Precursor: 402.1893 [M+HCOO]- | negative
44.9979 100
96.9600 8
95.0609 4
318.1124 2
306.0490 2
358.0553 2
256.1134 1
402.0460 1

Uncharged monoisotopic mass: 357.1913. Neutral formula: C17H23N7O2. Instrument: Orbitrap ID-X. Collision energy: stepped or merged NCE 15/20/60.
